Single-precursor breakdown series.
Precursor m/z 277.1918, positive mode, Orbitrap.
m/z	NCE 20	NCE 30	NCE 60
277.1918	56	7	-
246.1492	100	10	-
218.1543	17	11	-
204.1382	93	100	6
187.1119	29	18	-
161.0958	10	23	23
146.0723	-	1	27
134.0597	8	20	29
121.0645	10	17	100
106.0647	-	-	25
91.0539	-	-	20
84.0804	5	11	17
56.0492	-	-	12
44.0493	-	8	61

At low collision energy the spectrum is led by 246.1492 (C15H20NO2+); at high energy, 121.0645 (C8H9O+) takes over.
adduct: [M+H]+
fragments: 246.1492 C15H20NO2+; 218.1543 C14H20NO+; 204.1382 C13H18NO+; 187.1119 C13H15O+; 161.0958 C11H13O+; 146.0723 C10H10O+; 134.0597 C8H8NO+; 121.0645 C8H9O+
formula: C16H24N2O2
smiles: C1(CNC(C)=O)CCCN(C)C1c1ccc(OC)cc1
